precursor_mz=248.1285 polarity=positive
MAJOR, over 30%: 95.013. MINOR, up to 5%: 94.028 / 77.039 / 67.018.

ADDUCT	[M+H-H2O]+
NEUTRAL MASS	265.1314
FORMULA	C14H19NO4
PRECURSOR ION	C14H18NO3+
FRAGMENTS	95.013 C5H3O2+
SMILES	c1cc(C(=O)N2CCOCC2C2CCCC2O)co1
INSTRUMENT	Bruker timsTOF Pro 2
COLLISION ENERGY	60 eV
CCS	151.1
